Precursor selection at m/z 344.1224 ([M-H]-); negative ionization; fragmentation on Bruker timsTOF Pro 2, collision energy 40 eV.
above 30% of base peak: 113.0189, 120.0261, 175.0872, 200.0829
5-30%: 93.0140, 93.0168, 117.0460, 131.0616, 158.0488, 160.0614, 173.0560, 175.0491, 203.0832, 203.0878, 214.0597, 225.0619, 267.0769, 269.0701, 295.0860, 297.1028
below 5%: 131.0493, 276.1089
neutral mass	345.1289
candidate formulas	C11H17F2N9S (+0.3 ppm), C13H20F5N3S (-0.4 ppm), C15H18F3N3O3 (-1.0 ppm), C11H24ClN3O7 (-1.7 ppm), C18H17F2N3O2 (+2.3 ppm); 66 CHNOPSFCl formulas within 10 ppm
formula	C18H17F2N3O2
precursor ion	C18H16F2N3O2-
fragments	297.1028 C17H14FN2O2-, 295.0860 C17H12FN2O2-, 214.0597 C11H8N3O2-, 175.0872 C10H11N2O-, 175.0491 C9H7N2O2-, 117.0460 C7H5N2-, 113.0189 C6H3F2-, 93.0140 C6H2F-
rdbe	11
smiles	CN1CCC(=O)Nc2cc(C(=O)NCc3cc(F)ccc3F)ccc21
